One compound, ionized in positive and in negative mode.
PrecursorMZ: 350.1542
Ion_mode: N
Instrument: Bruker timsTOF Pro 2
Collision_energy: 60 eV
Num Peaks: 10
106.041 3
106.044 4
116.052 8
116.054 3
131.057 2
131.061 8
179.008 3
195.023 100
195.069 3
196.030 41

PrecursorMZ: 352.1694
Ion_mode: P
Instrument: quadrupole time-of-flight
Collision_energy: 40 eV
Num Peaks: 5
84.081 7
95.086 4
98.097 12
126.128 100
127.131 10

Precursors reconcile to 351.1615 from 350.1542 as [M-H]-, 351.1621 from 352.1694 as [M+H]+.
{"formula": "C17H25N3O3S", "fragments": "from the [M-H]- precursor, 196.030 C8H8N2O2S-, 195.069 C13H9NO-, 195.023 C8H7N2O2S-, 116.052 C8H6N-", "name": "1-[2-(2-ethylpiperidin-1-yl)acetyl]-2,3-dihydro-1H-indole-5-sulfonamide", "smiles": "CCC1CCCCN1CC(=O)N1CCc2cc(S(N)(=O)=O)ccc21"}
